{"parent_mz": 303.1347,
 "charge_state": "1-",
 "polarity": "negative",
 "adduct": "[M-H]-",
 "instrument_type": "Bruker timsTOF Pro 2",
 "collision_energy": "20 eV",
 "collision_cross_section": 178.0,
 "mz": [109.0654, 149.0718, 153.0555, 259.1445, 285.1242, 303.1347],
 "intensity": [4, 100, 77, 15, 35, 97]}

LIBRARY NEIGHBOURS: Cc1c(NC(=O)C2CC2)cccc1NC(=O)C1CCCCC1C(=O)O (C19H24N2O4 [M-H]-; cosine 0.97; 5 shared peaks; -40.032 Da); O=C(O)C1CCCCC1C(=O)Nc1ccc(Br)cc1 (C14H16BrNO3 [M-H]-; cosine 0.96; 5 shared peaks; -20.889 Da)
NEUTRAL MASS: 304.1423
FORMULA: C16H20N2O4
GROUPS: carboxylic acid; amide; benzene ring
SMILES: OC(=O)C1(CC(=O)Nc2ccc(NC(C)=O)cc2)CCCC1
